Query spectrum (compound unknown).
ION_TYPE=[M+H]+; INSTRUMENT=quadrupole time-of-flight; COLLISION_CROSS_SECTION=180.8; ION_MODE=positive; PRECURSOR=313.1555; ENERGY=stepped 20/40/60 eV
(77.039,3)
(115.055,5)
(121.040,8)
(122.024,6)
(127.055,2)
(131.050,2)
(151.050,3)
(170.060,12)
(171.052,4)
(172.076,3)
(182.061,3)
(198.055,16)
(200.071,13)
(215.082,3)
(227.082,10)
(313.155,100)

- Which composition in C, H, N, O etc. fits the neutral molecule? C18H20N2O3
- Substructures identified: amide; alcohol; benzene ring; pyridine
- Resolved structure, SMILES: CC(C)(O)C1CN(C(=O)c2cnccc2Oc2ccccc2)C1
